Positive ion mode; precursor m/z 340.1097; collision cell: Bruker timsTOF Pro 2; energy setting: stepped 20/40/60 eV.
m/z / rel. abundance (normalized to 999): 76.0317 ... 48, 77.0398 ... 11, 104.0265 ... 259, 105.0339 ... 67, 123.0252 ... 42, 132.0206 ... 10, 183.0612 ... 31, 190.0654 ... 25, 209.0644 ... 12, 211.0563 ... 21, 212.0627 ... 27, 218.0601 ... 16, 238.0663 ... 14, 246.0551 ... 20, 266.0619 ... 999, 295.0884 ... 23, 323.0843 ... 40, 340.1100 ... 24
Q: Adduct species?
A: [M+H]+
Q: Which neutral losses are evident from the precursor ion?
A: H3N (ammonia) to 323.0843
Q: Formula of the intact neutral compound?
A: C18H14FN3O3
Q: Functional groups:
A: amide, benzene ring, aryl fluoride
Q: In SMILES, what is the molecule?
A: NC(=O)CNC(=O)c1ccccc1-c1ncc(-c2ccccc2F)o1
Q: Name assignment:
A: 2-({2-[5-(2-fluorophenyl)-1,3-oxazol-2-yl]phenyl}formamido)acetamide
